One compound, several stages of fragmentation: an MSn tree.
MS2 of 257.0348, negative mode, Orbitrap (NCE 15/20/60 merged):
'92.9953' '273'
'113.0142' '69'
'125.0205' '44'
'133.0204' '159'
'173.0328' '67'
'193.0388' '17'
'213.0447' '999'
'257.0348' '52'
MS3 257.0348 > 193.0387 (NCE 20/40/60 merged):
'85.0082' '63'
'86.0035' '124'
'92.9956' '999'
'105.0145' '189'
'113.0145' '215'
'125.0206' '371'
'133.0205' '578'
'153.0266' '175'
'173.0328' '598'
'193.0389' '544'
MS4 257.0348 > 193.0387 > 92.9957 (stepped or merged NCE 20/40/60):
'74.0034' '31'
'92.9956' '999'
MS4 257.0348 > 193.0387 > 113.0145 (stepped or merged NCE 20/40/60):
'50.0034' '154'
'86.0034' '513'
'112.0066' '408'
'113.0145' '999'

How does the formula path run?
C8H6F5N2O2- -(CHFO2)-> C7H5F4N2-
1. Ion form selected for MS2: [M-H]-
2. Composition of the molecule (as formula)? C8H7F5N2O2
3. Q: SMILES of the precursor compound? CCn1nc(C(F)(F)F)c(C(=O)O)c1C(F)F
4. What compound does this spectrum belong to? 5-(difluoromethyl)-1-ethyl-3-(trifluoromethyl)-1H-pyrazole-4-carboxylic acid
